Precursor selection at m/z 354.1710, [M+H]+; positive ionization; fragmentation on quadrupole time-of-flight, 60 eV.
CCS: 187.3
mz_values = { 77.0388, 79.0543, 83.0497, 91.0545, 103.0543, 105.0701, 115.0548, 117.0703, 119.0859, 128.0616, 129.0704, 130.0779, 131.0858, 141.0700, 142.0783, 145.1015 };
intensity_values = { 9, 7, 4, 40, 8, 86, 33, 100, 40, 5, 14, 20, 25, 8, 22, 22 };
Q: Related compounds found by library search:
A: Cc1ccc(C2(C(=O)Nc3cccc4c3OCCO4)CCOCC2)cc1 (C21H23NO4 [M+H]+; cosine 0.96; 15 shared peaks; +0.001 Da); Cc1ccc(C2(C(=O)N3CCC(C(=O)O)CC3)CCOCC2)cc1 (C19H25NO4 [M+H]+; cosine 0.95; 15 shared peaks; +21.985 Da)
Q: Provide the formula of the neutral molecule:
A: C21H23NO4
Q: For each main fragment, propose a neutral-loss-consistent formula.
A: 119.0859 C9H11+; 117.0703 C9H9+; 105.0701 C8H9+
Q: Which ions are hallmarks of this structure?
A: 91.0545 = benzyl/tropylium, 77.0388 = phenyl
Q: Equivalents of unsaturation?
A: 11
Q: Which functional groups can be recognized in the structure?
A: carboxylic acid, amide, benzene ring
Q: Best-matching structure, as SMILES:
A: Cc1ccc(C2(C(=O)Nc3cccc(CC(=O)O)c3)CCOCC2)cc1
